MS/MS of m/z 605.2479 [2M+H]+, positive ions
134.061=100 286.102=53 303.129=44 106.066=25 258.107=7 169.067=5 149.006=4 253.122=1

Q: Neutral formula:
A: C15H18N4OS
Q: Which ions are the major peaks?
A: 303.129 C15H19N4OS+; 286.102 C15H16N3OS+; 258.107 C14H16N3S+; 149.006 C8H5OS+; 134.061 C8H8NO+; 106.066 C7H8N+
Q: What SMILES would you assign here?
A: n12c(nnc1SCc1ccc(C(N)=O)cc1)CCCCC2
Q: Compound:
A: 4-({5H,6H,7H,8H,9H-[1,2,4]triazolo[4,3-a]azepin-3-ylsulfanyl}methyl)benzamide
Q: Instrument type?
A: Bruker timsTOF Pro 2
Q: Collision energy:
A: 60 eV
Q: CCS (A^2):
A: 232.2
